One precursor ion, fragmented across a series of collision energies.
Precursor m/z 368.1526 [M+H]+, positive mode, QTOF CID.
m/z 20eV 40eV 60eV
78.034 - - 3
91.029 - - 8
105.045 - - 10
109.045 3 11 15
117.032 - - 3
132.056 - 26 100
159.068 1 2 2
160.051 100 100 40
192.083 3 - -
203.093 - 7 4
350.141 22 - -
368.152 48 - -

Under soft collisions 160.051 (C8H6N3O+) leads; under hard collisions 132.056 (C7H6N3+) leads.
{"fragments": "350.141 C19H17FN5O+; 160.051 C8H6N3O+; 132.056 C7H6N3+; 109.045 C7H6F+", "formula": "C19H18FN5O2", "smiles": "c1c(C(=O)NC2CCN(Cc3ccc(F)cc3)C2=O)cnc2c1ncn2C"}
